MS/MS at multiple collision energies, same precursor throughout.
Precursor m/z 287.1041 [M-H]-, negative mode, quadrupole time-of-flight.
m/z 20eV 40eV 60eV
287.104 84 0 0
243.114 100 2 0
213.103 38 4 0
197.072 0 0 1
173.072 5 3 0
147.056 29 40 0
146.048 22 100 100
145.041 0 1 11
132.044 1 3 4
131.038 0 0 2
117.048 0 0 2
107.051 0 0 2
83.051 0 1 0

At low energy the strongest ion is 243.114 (C14H15N2O2-), but at high energy 146.048 (C8H6N2O-) outgrows it.
Elemental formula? C15H16N2O4. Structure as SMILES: Cc1cccc2nc(N3CC4COCC4(C(=O)O)C3)oc12.
